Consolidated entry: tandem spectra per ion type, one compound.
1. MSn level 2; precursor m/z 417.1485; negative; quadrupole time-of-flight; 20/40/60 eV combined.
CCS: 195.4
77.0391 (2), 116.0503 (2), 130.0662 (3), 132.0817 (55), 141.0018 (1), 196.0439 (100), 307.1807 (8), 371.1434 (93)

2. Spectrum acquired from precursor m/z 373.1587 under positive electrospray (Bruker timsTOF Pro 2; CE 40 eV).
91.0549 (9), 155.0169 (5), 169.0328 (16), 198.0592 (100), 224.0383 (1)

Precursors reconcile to 372.1503 from 417.1485 as [M+HCOO]-, 372.1514 from 373.1587 as [M+H]+.
- So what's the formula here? C20H24N2O3S
- What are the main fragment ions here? from the [M+HCOO]- precursor, 371.1434 C20H23N2O3S-; 307.1807 C20H23N2O-; 196.0439 C9H10NO2S-; 132.0817 C9H10N-
- Putative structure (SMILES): CC(CCc1ccccc1)NC(=O)N1CCS(=O)(=O)c2ccccc2C1
